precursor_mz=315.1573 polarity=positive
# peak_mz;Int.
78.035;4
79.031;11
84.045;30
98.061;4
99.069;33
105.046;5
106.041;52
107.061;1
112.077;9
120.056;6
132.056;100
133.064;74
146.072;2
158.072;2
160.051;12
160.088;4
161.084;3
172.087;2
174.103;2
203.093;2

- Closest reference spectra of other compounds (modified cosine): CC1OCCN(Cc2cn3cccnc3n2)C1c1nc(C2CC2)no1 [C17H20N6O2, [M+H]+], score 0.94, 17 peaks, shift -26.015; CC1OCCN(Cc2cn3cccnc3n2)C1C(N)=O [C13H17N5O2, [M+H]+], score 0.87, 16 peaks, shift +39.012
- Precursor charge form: [M+H]+
- MONOISOTOPIC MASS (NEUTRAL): 314.1491
- Possible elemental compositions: C20H23FS (-1.4 ppm), C15H18N6O2 (+2.9 ppm), C8H23FN8S2 (+9.3 ppm), C16H23FO5 (-9.3 ppm); 42 CHNOPSFCl formulas within 10 ppm
- What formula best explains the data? C15H18N6O2
- Name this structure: (2R,3S)-4-({imidazo[1,2-a]pyrimidin-2-yl}methyl)-2-methyl-3-(3-methyl-1,2,4-oxadiazol-5-yl)morpholine
- Predicted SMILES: Cc1noc(C2C(C)OCCN2Cc2cn3cccnc3n2)n1
- Which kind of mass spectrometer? Bruker timsTOF Pro 2
- Collision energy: 60 eV
